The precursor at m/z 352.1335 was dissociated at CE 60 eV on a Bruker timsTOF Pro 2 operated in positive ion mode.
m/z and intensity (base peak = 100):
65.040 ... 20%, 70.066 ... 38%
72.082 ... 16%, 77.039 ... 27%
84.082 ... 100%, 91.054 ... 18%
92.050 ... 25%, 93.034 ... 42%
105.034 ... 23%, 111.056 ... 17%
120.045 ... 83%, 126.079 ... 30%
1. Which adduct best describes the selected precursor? [M+H]+
2. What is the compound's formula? C16H21N3O4S
3. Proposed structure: CC(C)c1nnc(COc2ccccc2S(=O)(=O)N2CCCC2)o1
